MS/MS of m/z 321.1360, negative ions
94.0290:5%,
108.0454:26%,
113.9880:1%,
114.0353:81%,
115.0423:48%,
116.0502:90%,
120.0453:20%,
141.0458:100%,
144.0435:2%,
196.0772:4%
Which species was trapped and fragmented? [M-H-H2O]-. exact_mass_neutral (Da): 340.1535. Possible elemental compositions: C18H20N4O3 (+0.9 ppm), C14H25FO8 (+1.5 ppm), C14H24F3N2O2P (+3.2 ppm), C15H27ClF2N2S (-3.9 ppm), C16H25N2O4P (-4.0 ppm); 51 CHNOPSFCl formulas within 10 ppm. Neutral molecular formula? C18H20N4O3. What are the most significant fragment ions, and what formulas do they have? 196.0772 C13H10NO-, 141.0458 C9H5N2-, 120.0453 C7H6NO-, 116.0502 C8H6N-, 115.0423 C8H5N-, 114.0353 C8H4N-, 108.0454 C6H6NO-, 94.0290 C5H4NO-. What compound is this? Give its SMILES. c1cc2cccc(C(=O)N3CCCC(O)(Cc4nc(C)no4)C3)c2[nH]1. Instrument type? Bruker timsTOF Pro 2. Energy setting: 60 eV. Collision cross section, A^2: 183.2.
